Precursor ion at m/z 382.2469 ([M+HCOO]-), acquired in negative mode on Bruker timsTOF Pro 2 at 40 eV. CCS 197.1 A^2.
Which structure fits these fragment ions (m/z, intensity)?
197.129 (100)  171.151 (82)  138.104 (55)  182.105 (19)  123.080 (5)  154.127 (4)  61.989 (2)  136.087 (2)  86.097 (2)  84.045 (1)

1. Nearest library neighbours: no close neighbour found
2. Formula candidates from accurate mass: C17H31N5O2 (+2.7 ppm), C12H32ClN9 (+5.3 ppm), C16H35NO6 (+6.7 ppm), C12H29F2N9 (-8.0 ppm), C15H30F3N5 (+10.0 ppm); 10 CHNOPSFCl formulas within 10 ppm
3. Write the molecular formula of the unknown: C17H31N5O2
4. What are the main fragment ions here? 197.129 C10H17N2O2-, 171.151 C9H19N2O-, 138.104 C7H12N3-
5. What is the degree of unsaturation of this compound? 5
6. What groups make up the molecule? amide; urea; pyrazole
7. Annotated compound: N-(2,2-dimethylpropyl)-2-methyl-2-{[(1-methyl-3-propyl-1H-pyrazol-5-yl)carbamoyl]amino}propanamide
8. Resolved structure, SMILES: CCCc1cc(NC(=O)NC(C)(C)C(=O)NCC(C)(C)C)n(C)n1
